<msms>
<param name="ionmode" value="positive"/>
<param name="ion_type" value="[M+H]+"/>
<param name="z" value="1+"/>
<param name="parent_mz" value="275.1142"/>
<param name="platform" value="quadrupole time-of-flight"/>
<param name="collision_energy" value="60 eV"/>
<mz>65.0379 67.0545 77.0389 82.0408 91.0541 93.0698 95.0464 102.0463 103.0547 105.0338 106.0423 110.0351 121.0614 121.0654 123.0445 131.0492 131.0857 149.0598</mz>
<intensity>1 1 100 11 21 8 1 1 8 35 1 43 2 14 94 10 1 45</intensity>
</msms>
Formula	C13H14N4O3
Smiles	O=C(NCc1ccc2c(c1)OCCO2)Nc1cn[nH]c1
Name	1-[(2,3-dihydro-1,4-benzodioxin-6-yl)methyl]-3-(1H-pyrazol-4-yl)urea
